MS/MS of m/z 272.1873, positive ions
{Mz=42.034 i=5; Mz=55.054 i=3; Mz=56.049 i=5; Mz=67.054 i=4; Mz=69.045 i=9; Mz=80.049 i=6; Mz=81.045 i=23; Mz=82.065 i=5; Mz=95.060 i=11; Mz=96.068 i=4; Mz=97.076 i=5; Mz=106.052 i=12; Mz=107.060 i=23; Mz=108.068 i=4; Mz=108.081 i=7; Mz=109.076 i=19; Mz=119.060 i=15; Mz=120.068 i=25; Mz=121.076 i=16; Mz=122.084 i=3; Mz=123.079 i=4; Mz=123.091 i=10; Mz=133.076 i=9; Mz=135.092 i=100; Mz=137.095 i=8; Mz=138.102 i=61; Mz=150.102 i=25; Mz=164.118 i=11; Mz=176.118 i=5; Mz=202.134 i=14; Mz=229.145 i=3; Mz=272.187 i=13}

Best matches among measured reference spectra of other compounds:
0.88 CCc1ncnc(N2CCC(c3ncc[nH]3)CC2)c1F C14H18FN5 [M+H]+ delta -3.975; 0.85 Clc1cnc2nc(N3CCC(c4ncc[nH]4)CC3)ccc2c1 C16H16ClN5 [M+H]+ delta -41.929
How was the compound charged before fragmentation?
[M+H]+
Candidate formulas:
C15H21N5 (+1.2 ppm), C12H22FN5O (-3.0 ppm)
Suggest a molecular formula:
C15H21N5
Major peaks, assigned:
150.102 C8H12N3+, 138.102 C7H12N3+, 135.092 C8H11N2+
Inferred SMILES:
CCc1cc(N2CCC(c3ncc[nH]3)CC2)nc(C)n1
Which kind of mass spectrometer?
Orbitrap ID-X
Which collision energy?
60% (normalized)
